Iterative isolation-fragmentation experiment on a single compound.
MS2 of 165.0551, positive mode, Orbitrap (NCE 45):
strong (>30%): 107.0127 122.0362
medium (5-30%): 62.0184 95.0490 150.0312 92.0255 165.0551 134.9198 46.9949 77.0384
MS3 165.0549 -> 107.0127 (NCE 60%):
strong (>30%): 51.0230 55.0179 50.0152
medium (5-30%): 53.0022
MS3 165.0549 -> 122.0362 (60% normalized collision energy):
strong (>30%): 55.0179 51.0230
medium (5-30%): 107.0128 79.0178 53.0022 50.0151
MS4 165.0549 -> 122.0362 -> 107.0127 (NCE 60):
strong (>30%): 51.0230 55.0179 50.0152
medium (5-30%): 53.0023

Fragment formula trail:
C9H9O3+ -(C3H6O)-> C6H3O2+
C9H9O3+ -(C2H3O)-> C7H6O2+ -(CH3)-> C6H3O2+
Which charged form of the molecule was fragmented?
[M+H-H2O]+
Suggest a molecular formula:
C9H10O4
Give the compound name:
2,6-DIMETHOXYBENZOIC ACID
Propose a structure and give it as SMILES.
COc1cccc(OC)c1C(=O)O
Usual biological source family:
Hypoxidaceae
